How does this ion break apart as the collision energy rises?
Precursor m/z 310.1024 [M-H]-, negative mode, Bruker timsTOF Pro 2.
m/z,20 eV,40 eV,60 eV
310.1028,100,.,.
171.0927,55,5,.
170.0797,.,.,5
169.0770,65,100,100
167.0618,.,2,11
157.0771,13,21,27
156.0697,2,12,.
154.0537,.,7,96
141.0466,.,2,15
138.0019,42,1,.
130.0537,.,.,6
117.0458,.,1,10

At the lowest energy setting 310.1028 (C17H16N3OS-) is the base peak; at the highest, 169.0770 (C11H9N2-) is.
What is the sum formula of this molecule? C17H17N3OS
Candidate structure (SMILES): O=C(Cn1c(C2CC2)nc2ccccc21)NCc1ccsc1
